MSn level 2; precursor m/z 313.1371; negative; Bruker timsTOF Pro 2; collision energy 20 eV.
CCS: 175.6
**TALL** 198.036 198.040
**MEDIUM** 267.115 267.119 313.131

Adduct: [M-H]-. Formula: C15H20F2N2O3. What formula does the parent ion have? C15H19F2N2O3-. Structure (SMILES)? CC1CN(C(=O)NCc2cccc(OC(F)F)c2)CC(C)O1. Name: N-{[3-(difluoromethoxy)phenyl]methyl}-2,6-dimethylmorpholine-4-carboxamide.
